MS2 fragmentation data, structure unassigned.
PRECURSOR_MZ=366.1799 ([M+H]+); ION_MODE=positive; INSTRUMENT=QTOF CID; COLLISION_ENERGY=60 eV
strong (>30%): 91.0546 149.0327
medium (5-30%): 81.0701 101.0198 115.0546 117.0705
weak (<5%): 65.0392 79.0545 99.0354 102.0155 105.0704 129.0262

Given [M+H]+, one obtains M = 366.1799 - 1.0073 = 365.1726 Da.
Accurate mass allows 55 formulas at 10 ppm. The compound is C19H22F3N3O (+3.1 ppm, 9 rings plus double bonds).
What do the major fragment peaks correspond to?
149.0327 C5H4F3N2+, loss of C14H19NO
115.0546 C9H7+, loss of C10H16F3N3O
91.0546 C7H7+, loss of C12H16F3N3O; benzyl/tropylium
81.0701 C6H9+, loss of C13H14F3N3O
79.0545 C6H7+, loss of C13H16F3N3O
Cleavage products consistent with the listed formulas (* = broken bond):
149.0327 *Cn1ccc(C(F)(F)F)n1
91.0546 *C(*)c1ccccc1
81.0701 *C1CCC(*)CC1
79.0545 *c1ccccc1
Identity: N-methyl-N-(4-phenylcyclohexyl)-2-[3-(trifluoromethyl)-1H-pyrazol-1-yl]acetamide, C19H22F3N3O, structure FC(F)(F)c1ccn(CC(=O)N(C)C2CCC(c3ccccc3)CC2)n1.
